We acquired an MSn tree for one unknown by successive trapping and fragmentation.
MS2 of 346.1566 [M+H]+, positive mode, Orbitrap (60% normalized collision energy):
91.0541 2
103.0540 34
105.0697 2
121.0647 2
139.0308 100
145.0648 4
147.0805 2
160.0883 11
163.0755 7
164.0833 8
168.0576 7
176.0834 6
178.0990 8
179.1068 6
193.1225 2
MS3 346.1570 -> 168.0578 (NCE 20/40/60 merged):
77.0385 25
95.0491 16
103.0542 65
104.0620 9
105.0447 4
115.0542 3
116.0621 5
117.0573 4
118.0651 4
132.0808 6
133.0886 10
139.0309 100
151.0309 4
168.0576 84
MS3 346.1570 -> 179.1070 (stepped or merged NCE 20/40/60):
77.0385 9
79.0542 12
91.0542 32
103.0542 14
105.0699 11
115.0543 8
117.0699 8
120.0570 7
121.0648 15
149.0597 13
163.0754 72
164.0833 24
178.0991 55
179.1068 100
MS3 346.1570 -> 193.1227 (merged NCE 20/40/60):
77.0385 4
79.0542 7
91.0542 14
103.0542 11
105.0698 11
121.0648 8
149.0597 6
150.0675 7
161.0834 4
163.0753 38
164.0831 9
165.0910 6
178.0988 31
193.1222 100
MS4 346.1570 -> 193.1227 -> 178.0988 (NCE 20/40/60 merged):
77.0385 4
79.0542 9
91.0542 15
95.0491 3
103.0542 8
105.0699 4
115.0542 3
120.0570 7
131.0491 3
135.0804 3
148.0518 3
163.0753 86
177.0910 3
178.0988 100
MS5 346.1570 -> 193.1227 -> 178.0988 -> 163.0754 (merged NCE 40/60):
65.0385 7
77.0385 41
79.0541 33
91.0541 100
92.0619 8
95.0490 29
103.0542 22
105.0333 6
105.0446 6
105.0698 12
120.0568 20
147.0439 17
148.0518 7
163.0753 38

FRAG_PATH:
C20H25ClNO2+ -(C11H14O2)-> C9H11ClN+
C20H25ClNO2+ -(C9H10ClN)-> C11H15O2+
C20H25ClNO2+ -(C8H8ClN)-> C12H17O2+ -(CH3)-> C11H14O2+ -(CH3)-> C10H11O2+
formula: C20H24ClNO2
smiles: COc1cc2c(cc1OC)C(C)N(CCc1ccc(Cl)cc1)CC2
